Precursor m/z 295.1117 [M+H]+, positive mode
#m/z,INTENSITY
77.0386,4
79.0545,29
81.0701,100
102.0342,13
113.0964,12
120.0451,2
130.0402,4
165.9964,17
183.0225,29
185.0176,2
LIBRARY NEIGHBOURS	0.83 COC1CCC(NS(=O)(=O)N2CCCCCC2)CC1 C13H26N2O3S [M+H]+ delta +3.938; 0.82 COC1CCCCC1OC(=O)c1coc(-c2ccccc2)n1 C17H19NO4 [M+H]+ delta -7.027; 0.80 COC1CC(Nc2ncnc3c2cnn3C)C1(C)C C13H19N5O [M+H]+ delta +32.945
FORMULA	C14H18N2O3S
SMILES	C1CCC(NS(=O)(=O)c2ccccc2C#N)C(OC)C1
INSTRUMENT	Bruker timsTOF Pro 2
COLLISION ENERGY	40 eV
CCS	159.8
